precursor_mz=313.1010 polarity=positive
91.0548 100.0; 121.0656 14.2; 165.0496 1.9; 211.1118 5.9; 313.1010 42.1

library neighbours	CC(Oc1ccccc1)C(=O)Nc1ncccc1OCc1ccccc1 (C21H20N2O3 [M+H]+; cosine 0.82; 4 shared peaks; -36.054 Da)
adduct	[M+H]+
candidate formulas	C12H19F3N2S2 (-1.4 ppm), C17H16N2O2S (+1.5 ppm), C12H16F4N2OS (+5.7 ppm), C9H21ClN6S2 (-6.5 ppm); 56 CHNOPSFCl formulas within 10 ppm
formula	C17H16N2O2S
precursor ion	C17H17N2O2S+
diagnostic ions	91.0548 = benzyl/tropylium
rdbe	11
smiles	COc1ccccc1Cc1nnc(SCc2ccccc2)o1
name	2-(benzylsulfanyl)-5-[(2-methoxyphenyl)methyl]-1,3,4-oxadiazole
instrument	Bruker timsTOF Pro 2
collision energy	20 eV
ccs	173.7
